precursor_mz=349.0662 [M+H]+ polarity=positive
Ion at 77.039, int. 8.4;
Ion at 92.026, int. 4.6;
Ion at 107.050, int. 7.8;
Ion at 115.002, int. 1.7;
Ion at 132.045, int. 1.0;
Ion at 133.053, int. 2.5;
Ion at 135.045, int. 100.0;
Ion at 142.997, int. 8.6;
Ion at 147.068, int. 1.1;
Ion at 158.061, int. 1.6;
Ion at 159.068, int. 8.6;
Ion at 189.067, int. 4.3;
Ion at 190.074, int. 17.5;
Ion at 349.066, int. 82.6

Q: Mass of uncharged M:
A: 348.0580
Q: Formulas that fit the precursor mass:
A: C11H16F3O7P (+1.0 ppm), C16H13FN2O4S (+2.6 ppm), C9H5F5N10 (-8.5 ppm); 130 CHNOPSFCl formulas within 10 ppm
Q: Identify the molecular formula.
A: C16H13FN2O4S
Q: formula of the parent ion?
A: C16H14FN2O4S+
Q: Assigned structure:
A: COc1ccc(-c2nc(CS(=O)(=O)c3ccc(F)cc3)no2)cc1
Q: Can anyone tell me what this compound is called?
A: 3-[(4-fluorobenzenesulfonyl)methyl]-5-(4-methoxyphenyl)-1,2,4-oxadiazole
Q: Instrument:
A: Bruker timsTOF Pro 2
Q: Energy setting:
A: 20/40/60 eV combined
Q: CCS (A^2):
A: 177.2
